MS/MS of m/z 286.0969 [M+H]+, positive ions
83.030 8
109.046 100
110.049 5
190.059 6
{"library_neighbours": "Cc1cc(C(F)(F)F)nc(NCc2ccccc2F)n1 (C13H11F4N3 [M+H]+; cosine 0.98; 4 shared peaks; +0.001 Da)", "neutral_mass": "285.0889", "formula": "C13H11F4N3", "fragments": "190.059 C7H7F3N3+, 109.046 C7H6F+", "rdbe": "8", "smiles": "c1ccc(F)cc1CNc1nc(C)cc(C(F)(F)F)n1", "instrument": "Bruker timsTOF Pro 2", "collision_energy": "40 eV", "ccs": "157.7"}
